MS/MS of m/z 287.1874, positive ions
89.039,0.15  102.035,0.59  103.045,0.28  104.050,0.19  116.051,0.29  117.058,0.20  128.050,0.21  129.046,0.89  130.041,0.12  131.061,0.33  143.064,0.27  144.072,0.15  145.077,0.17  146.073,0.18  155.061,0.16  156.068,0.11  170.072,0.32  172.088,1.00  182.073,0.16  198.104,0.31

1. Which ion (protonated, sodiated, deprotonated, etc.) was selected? [M+H]+
2. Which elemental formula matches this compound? C16H22N4O
3. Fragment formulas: 198.104 C12H12N3+; 172.088 C10H10N3+; 170.072 C10H8N3+; 131.061 C8H7N2+; 129.046 C8H5N2+
4. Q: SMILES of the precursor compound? CCC(O)CN1CCN(c2nncc3ccccc23)CC1
5. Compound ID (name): 1-[4-(phthalazin-1-yl)piperazin-1-yl]butan-2-ol
6. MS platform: Bruker timsTOF Pro 2
7. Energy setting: 60 eV
8. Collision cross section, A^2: 165.9
